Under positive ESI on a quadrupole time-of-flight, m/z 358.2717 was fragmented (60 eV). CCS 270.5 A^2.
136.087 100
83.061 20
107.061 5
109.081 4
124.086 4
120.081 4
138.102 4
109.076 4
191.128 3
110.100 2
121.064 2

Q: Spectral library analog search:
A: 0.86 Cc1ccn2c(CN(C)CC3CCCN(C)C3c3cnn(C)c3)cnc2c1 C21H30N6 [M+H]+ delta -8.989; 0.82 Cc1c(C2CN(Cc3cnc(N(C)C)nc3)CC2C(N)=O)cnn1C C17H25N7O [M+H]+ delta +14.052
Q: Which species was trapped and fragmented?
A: [M+H]+
Q: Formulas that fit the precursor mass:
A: C21H34F3N (+0.2 ppm), C19H31N7 (+0.9 ppm), C13H33F2N7O2 (-5.5 ppm); 12 CHNOPSFCl formulas within 10 ppm
Q: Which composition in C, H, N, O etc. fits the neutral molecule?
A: C19H31N7
Q: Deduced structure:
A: CN(Cc1cnc(N(C)C)nc1)CC1CCCN(C)C1c1cncn1C
